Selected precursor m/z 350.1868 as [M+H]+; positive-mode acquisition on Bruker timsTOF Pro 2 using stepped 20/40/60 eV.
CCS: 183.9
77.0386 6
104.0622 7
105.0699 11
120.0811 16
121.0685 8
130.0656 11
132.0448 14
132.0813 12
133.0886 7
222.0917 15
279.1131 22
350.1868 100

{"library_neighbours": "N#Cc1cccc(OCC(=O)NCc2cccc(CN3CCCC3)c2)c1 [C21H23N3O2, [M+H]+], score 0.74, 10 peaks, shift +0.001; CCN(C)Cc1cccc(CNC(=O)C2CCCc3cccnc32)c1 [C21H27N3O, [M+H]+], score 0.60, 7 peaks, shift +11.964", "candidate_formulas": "C21H23N3O2 (+1.4 ppm), C10H26ClF2N7O2 (-2.7 ppm), C13H27F4N3OS (-4.5 ppm), C15H25F2N3O4 (-5.1 ppm); 39 CHNOPSFCl formulas within 10 ppm", "formula": "C21H23N3O2", "precursor_ion": "C21H24N3O2+", "smiles": "N#Cc1ccccc1OCC(=O)NCc1cccc(CN2CCCC2)c1"}
